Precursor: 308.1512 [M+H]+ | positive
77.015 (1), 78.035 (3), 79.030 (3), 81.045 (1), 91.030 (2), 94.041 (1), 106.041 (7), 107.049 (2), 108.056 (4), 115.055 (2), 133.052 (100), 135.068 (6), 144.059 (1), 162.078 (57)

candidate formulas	C17H17N5O (+2.0 ppm), C13H22FNO6 (+2.6 ppm), C8H20F3N5O4 (-9.2 ppm), C14H27ClNO2P (-9.3 ppm), C15H27Cl2NO (-9.9 ppm); 25 CHNOPSFCl formulas within 10 ppm
formula	C17H17N5O
smiles	Cn1ncc2c(N3CC=C(c4ccc(O)cc4)CC3)ncnc21
name	4-(1-{1-methyl-1H-pyrazolo[3,4-d]pyrimidin-4-yl}-1,2,3,6-tetrahydropyridin-4-yl)phenol
instrument	Bruker timsTOF Pro 2
collision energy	60 eV
ccs	177.4
